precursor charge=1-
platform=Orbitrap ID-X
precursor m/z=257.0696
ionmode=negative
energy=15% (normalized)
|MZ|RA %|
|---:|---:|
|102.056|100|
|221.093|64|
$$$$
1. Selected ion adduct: [M+Cl]-
2. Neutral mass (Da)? 222.1004
3. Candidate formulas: C9H16F2N2S (-0.1 ppm), C11H14N2O3 (-1.1 ppm), C6H15ClN6O (+2.8 ppm)
4. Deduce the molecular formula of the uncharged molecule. C11H14N2O3
5. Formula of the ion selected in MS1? C11H14ClN2O3-
6. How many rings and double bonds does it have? 6
7. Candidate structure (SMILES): CC(C)(NC(=O)Nc1ccccc1)C(=O)O
